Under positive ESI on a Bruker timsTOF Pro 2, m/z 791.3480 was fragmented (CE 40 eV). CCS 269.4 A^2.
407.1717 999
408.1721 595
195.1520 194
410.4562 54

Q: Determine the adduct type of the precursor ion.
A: [2M+Na]+
Q: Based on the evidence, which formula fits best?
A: C20H24N4O4
Q: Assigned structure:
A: CC1(C)CN(C(=O)C2CC2)CCN1Cc1nc(-c2ccc3c(c2)OCO3)no1
Q: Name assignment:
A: 1-{[3-(1,3-dioxaindan-5-yl)-1,2,4-oxadiazol-5-yl]methyl}-4-cyclopropanecarbonyl-2,2-dimethylpiperazine
